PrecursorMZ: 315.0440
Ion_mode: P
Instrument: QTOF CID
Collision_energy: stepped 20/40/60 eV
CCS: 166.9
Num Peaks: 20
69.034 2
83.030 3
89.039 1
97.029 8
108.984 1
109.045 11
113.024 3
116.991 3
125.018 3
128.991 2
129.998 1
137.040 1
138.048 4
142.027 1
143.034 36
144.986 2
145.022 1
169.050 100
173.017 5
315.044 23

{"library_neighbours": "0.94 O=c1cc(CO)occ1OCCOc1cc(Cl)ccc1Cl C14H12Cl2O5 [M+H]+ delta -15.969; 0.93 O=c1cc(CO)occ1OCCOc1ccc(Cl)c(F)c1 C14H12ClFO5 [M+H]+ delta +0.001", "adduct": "[M+H]+", "formula": "C14H12ClFO5", "precursor_ion": "C14H13ClFO5+", "fragments": "173.017 C8H7ClFO+; 143.034 C6H7O4+; 138.048 C8H7FO+; 116.991 C5H3ClF+; 109.045 C7H6F+", "groups": "alcohol, benzene ring, aryl fluoride, aryl chloride", "name": "5-[2-(2-chloro-4-fluorophenoxy)ethoxy]-2-(hydroxymethyl)-4H-pyran-4-one", "smiles": "c1c(F)ccc(OCCOc2coc(CO)cc2=O)c1Cl"}
